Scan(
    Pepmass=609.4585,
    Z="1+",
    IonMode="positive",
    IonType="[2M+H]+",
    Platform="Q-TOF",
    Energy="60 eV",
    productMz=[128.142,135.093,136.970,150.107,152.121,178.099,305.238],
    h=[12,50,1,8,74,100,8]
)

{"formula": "C17H28N4O", "smiles": "[nH]1nccc1C1CCN(C(=O)NCC2CCCCC2C)CC1"}
